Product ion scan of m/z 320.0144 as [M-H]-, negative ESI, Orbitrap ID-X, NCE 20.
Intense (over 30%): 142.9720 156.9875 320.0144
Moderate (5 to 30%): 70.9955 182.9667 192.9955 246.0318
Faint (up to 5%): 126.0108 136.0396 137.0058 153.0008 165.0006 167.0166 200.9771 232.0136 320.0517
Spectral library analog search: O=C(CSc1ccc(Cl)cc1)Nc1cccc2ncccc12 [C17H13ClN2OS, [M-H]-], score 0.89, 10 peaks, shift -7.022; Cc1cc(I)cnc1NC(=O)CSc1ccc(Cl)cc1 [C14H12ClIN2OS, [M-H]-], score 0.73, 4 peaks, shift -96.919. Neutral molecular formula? C15H12ClNO3S. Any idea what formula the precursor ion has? C15H11ClNO3S-. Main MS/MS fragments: 192.9955 C9H5O3S-; 182.9667 C8H4ClOS-; 156.9875 C7H6ClS-; 142.9720 C6H4ClS-. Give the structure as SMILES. S(CC(=O)Nc1ccc2c(c1)OCO2)c1ccc(Cl)cc1.
